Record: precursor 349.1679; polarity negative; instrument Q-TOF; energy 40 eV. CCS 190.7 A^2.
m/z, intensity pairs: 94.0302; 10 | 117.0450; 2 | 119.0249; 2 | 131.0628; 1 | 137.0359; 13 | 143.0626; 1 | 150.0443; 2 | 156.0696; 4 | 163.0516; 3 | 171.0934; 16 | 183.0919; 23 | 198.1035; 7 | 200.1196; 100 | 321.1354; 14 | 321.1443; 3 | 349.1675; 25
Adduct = [M-H]-
Neutral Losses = C2H4 (ethylene) to 321.1354
Formula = C20H22N4O2
Groups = amide, benzene ring, pyridine, piperidine, imidazole
Name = 2-[1-(2-ethoxypyridine-3-carbonyl)piperidin-4-yl]-1H-1,3-benzodiazole
Smiles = CCOc1ncccc1C(=O)N1CCC(c2nc3ccccc3[nH]2)CC1
